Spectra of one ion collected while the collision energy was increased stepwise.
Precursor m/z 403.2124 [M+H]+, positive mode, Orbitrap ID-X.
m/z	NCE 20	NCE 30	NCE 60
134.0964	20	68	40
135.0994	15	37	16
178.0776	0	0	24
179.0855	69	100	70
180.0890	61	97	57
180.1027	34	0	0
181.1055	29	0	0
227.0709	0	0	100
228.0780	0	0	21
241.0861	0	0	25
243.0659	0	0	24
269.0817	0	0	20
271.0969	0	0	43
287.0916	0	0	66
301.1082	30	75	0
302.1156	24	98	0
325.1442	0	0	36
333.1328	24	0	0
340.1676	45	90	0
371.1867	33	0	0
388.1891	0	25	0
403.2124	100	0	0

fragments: 388.1891 C22H28O6+, 371.1867 C22H27O5+, 340.1676 C21H24O4+, 333.1328 C18H21O6+, 325.1442 C20H21O4+, 302.1156 C17H18O5+, 301.1082 C17H17O5+, 287.0916 C16H15O5+
formula: C23H30O6
smiles: COc1cc2c(c(O)c1OC)-c1c(cc(OC)c(OC)c1OC)CC(C)C(C)C2
name: Schisanhenol
